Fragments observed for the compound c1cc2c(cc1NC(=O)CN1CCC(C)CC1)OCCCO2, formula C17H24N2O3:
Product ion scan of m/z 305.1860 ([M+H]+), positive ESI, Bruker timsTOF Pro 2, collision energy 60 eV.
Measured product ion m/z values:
mz 69.070 i 10.6 | mz 70.065 i 45.4 | mz 110.097 i 2.3 | mz 112.113 i 100.0
CCS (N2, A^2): 179.5
